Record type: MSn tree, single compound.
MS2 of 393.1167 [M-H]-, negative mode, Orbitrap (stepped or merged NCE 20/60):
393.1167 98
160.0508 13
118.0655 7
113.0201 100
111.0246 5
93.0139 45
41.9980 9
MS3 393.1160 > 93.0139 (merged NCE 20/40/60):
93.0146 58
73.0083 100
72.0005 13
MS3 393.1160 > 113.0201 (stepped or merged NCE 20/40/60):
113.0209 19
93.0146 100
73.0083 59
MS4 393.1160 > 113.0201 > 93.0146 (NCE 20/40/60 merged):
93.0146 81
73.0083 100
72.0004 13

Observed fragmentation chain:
C21H15F2N4O2- -(C15H13FN4O2)-> C6H2F-
C21H15F2N4O2- -(C15H12N4O2)-> C6H3F2- -(FH)-> C6H2F-
Q: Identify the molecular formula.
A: C21H16F2N4O2
Q: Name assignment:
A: 3,5-DIFLUORO-N-[6-(2-OXO-3-PHENYLIMIDAZOLIDIN-1-YL)PYRIDIN-3-YL]BENZAMIDE
Q: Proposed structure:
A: O=C(Nc1ccc(N2CCN(c3ccccc3)C2=O)nc1)c1cc(F)cc(F)c1
